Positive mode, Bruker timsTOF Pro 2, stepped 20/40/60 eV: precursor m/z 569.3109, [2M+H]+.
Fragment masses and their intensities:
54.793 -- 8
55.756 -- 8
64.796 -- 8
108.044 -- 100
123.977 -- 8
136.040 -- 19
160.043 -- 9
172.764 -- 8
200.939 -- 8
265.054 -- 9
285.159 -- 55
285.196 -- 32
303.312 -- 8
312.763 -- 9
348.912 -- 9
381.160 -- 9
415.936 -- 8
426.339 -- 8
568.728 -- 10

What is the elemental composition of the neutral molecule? C17H20N2O2
Formula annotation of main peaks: 285.159 C17H21N2O2+; 136.040 C7H6NO2+; 108.044 C6H6NO+
Structure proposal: CCN(CCc1ccccc1)C(=O)c1conc1C1CC1
Any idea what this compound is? 3-cyclopropyl-N-ethyl-N-(2-phenylethyl)-1,2-oxazole-4-carboxamide
